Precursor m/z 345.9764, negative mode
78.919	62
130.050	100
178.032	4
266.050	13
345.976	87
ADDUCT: [M-H]-
FORMULA: C12H14BrNO4S
FRAGMENTS: 266.050 C12H12NO4S-; 178.032 C9H8NOS-; 130.050 C5H8NO3-; 78.919 Br-
SMILES: CC(C(=O)N1CCOC(C(=O)O)C1)c1ccc(Br)s1
INSTRUMENT: Bruker timsTOF Pro 2
COLLISION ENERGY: 20 eV
CCS: 170.4
